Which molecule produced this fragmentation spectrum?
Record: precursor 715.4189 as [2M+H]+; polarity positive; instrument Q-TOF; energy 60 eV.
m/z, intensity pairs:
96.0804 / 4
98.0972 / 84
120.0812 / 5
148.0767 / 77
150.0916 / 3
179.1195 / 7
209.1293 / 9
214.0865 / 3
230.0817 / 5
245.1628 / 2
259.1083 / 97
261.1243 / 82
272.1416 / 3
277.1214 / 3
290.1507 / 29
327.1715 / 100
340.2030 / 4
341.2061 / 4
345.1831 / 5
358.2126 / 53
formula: C20H27N3O3
smiles: CNC(=O)c1ccc(CN(C)C(=O)C2CC(=O)N(C3CCCC3)C2)cc1
